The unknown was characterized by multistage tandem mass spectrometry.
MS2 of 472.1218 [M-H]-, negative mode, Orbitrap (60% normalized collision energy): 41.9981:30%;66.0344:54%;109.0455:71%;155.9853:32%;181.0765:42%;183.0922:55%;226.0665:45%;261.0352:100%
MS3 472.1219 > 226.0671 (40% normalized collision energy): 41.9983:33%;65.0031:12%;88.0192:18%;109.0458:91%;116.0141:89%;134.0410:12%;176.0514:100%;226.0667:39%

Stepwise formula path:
C27H20ClFN3O2- -(C13H11ClN2O)-> C14H9FNO-
- Give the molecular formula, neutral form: C27H21ClFN3O2
- Substance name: Lixivaptan
- Any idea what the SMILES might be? Cc1ccc(F)cc1C(=O)Nc1ccc(C(=O)N2Cc3cccn3Cc3ccccc32)c(Cl)c1
